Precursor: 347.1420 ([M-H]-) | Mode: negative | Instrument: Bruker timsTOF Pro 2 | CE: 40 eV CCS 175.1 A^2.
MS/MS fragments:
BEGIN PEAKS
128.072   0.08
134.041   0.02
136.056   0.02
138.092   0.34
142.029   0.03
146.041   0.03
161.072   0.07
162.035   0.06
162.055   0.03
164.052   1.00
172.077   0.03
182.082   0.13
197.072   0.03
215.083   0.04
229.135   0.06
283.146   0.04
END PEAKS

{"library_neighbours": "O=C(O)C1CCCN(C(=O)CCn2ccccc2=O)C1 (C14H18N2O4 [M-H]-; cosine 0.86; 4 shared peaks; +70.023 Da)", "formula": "C18H21FN2O4", "fragments": "182.082 C9H12NO3-, 164.052 C9H7FNO-, 138.092 C8H12NO-", "rdbe": "9", "smiles": "O=C(O)C1CCCN(C(=O)CCN2C(=O)CCc3cc(F)ccc32)C1"}
